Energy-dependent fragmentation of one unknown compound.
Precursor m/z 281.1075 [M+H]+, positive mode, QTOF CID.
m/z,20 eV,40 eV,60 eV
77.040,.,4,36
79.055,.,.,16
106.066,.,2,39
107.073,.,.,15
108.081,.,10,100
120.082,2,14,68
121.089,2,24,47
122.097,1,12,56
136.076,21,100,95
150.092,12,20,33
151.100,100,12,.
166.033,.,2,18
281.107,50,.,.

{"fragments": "166.033 C8H8NOS+, 150.092 C9H12NO+, 136.076 C8H10NO+, 122.097 C8H12N+, 121.089 C8H11N+, 120.082 C8H10N+, 108.081 C7H10N+, 107.073 C7H9N+", "formula": "C12H16N4O2S", "smiles": "COc1c(C)cnc(CSc2n[nH]c(=O)n2C)c1C"}
